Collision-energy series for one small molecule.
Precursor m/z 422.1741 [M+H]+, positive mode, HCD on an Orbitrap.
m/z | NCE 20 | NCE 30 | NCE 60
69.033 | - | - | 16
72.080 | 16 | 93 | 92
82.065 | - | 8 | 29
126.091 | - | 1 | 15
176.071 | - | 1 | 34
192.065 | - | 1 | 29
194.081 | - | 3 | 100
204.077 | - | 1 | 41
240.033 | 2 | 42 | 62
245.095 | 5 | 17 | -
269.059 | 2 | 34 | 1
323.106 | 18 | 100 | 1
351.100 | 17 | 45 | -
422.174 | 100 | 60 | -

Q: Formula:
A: C20H27N3O5S
Q: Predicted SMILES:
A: CCC1Oc2ccc(S(=O)(=O)N3CCC(C(=O)N4CCCC4)CC3)cc2NC1=O
Q: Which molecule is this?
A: 2-ETHYL-6-{[4-(PYRROLIDINE-1-CARBONYL)PIPERIDIN-1-YL]SULFONYL}-3,4-DIHYDRO-2H-1,4-BENZOXAZIN-3-ONE
